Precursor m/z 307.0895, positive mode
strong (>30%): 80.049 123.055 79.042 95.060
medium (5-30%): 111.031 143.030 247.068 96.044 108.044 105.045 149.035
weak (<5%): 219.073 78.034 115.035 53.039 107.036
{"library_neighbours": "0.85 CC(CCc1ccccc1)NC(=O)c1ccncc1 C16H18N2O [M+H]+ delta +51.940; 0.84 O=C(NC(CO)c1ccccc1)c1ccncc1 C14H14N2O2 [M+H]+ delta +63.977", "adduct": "[M+H]+", "candidate_formulas": "C9H20ClFN2O4S (+1.9 ppm), C15H12F2N2O3 (+2.0 ppm), C12H19ClF4S (-3.2 ppm), C9H14N4O8 (+3.5 ppm), C14H17ClF2O3 (-3.9 ppm); 30 CHNOPSFCl formulas within 5 ppm", "formula": "C15H12F2N2O3", "smiles": "c1cc(F)cc(F)c1C(CC(=O)O)NC(=O)c1ccncc1", "instrument": "Orbitrap ID-X", "collision_energy": "NCE 60"}
